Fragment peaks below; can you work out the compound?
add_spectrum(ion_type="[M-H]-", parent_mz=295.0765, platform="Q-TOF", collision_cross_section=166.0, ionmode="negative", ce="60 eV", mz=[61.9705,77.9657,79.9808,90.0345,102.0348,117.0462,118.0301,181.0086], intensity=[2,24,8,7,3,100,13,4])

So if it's [M-H]-, the molecule itself is 295.0765 + 1.0073 = 296.0838 Da.
Only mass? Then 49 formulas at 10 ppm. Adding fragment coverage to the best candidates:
C12H14FN4O2P -0.2 ppm, 99%
C13H16N2O4S +2.4 ppm, 100%
C9H15F2N4O3P -4.1 ppm, 96%
C6H16F3N4O4P -7.9 ppm, 87%
The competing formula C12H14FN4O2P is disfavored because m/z 61.9705, explained by C13H16N2O4S as NOS-, is not a subformula ion of it.
C13H16N2O4S explains the most fragment signal, so it is taken as the formula (+2.4 ppm, 7 rings plus double bonds).
Product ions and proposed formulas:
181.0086 C7H5N2O2S-, loss of C6H10O2
79.9808 H2NO2S-, loss of C13H13NO2
77.9657 NO2S-, loss of C13H15NO2
Conclusion: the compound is CCC(C)(CNS(=O)(=O)c1cccc(C#N)c1)C(=O)O, formula C13H16N2O4S.
